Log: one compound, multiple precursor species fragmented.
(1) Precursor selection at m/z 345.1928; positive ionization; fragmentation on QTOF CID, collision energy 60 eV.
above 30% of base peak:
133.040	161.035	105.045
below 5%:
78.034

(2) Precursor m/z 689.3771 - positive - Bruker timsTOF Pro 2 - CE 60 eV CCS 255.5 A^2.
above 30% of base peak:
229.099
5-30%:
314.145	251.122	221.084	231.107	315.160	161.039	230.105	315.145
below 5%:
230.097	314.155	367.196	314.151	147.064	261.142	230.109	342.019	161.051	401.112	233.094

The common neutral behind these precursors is 344.1855 from 345.1928 as [M+H]+, 344.1849 from 689.3771 as [2M+H]+.
Question: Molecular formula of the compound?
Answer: C18H24N4O3
Question: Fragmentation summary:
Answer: from the [2M+H]+ precursor, 314.151 C17H20N3O3+, 229.099 C13H13N2O2+
Question: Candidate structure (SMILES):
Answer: CNC(=O)CCN(C)C(=O)c1ccc2c(c1)[nH]c(=O)n2C1CCCC1
